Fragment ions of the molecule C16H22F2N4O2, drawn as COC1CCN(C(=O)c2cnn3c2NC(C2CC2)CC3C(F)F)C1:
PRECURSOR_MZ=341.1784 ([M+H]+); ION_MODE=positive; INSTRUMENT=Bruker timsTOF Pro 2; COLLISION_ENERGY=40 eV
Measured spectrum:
341.179;108
263.151;312
240.096;467
198.048;110
164.083;63
162.067;999
136.051;22
134.064;73
131.067;34
120.056;71
118.042;22
111.061;73
110.035;39
109.045;45
106.065;22
102.092;267
100.039;38
91.055;34
Ion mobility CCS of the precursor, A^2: 179.8
